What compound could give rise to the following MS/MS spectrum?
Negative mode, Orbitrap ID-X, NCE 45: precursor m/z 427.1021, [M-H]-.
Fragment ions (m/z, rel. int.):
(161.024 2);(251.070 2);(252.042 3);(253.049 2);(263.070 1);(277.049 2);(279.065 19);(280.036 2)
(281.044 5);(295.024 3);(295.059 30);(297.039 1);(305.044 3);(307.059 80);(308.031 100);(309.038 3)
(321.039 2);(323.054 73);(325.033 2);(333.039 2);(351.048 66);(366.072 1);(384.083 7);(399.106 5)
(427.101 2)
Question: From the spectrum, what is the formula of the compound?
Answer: C22H20O9
Question: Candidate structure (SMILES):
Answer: CC(C)(O)CC(O)c1ccc(O)c2c(=O)c3c(O)c4c(cc3oc12)OC1OC=CC41O
